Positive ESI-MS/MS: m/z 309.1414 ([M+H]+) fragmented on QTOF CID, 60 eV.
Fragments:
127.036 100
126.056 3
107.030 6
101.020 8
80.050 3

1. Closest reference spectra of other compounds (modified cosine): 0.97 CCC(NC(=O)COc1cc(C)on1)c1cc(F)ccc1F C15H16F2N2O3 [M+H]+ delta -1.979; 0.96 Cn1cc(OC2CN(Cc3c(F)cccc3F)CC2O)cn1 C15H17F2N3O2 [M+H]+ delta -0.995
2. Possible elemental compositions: C9H18F2N8S (-0.6 ppm), C7H20F3N6O2P (+1.2 ppm), C16H18F2N2O2 (+1.6 ppm), C15H23ClF2O2 (-4.4 ppm); 31 CHNOPSFCl formulas within 10 ppm
3. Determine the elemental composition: C16H18F2N2O2
4. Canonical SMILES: CC(CN1CC(c2cc(CO)on2)C1)c1cc(F)cc(F)c1
